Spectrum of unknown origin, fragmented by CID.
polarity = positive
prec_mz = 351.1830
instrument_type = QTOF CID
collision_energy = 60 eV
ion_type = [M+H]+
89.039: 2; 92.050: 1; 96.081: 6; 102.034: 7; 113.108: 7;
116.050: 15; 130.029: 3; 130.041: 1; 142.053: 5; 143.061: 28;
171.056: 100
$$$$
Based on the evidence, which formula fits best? C20H22N4O2. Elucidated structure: O=C(C1CC1)N1CC2CCC(C1)N2C(=O)c1ccccc1-c1ncc[nH]1.
